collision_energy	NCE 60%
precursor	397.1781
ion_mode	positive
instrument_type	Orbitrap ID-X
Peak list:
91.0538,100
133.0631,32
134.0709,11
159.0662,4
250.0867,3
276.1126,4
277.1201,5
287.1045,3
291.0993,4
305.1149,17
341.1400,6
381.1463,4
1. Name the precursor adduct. [M+H]+
2. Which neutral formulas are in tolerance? C14H29ClN6O3S (-0.5 ppm), C18H30ClFO6 (-1.7 ppm), C23H20N6O (+2.4 ppm), C15H21F5N6O (+2.8 ppm), C25H26F2S (-3.8 ppm); 57 CHNOPSFCl formulas within 5 ppm
3. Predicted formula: C23H20N6O
4. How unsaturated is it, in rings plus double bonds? 17
5. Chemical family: Organoheterocyclic compounds > Diazanaphthalenes > Benzodiazines
6. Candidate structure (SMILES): COc1cccc2c(NCc3ccccc3)nc(-n3c(N)nc4ccccc43)nc12
